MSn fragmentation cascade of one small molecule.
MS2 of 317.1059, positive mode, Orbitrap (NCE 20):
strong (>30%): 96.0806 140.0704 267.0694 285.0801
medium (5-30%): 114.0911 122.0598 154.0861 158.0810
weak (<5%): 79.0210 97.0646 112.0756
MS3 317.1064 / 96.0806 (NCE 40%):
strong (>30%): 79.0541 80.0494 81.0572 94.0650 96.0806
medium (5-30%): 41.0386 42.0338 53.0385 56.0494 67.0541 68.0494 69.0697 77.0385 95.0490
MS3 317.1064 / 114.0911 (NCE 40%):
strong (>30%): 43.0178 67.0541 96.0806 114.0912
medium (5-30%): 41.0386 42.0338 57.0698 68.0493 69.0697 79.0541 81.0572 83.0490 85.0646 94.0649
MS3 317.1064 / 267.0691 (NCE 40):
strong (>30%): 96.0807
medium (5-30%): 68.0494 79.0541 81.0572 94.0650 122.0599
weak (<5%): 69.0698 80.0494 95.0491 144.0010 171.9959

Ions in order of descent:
C14H19ClFN2O3+, minus C8H9ClFNO3 gives C6H10N+
C14H19ClFN2O3+, minus C8H7ClFNO2 gives C6H12NO+
C14H19ClFN2O3+, minus CH6O2 gives C13H13ClFN2O+
Question: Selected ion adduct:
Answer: [M+H]+
Question: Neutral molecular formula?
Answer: C14H18ClFN2O3
Question: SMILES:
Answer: COC1(CO)CCN(C(=O)Nc2cccc(F)c2Cl)CC1
